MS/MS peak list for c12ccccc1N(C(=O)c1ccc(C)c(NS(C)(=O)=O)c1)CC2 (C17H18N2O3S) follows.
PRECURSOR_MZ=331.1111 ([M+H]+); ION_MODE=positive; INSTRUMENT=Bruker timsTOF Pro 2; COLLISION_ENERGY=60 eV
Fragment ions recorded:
77.038 7
78.047 9
94.065 2
104.050 49
105.058 100
118.066 2
122.061 5
128.050 6
133.052 4
212.037 2
Collision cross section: 177.5
